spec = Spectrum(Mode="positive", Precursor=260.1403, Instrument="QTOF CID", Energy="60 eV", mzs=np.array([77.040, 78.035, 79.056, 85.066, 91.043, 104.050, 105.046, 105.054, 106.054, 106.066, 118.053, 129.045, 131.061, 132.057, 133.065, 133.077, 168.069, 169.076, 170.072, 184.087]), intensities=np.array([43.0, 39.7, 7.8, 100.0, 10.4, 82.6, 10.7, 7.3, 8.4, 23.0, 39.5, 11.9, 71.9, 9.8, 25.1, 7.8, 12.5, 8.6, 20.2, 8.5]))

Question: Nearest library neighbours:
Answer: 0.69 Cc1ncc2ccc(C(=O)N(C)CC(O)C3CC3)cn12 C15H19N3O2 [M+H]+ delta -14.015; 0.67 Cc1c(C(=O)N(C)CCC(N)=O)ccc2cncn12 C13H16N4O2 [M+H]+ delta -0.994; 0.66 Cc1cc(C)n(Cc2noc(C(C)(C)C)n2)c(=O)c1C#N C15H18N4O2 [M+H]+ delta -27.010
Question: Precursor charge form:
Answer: [M+H]+
Question: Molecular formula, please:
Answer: C14H17N3O2
Question: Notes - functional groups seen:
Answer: methoxy, pyridine
Question: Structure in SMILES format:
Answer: CCc1cccnc1-c1noc(C(OC)C2CC2)n1
Question: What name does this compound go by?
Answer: 2-{5-[cyclopropyl(methoxy)methyl]-1,2,4-oxadiazol-3-yl}-3-ethylpyridine
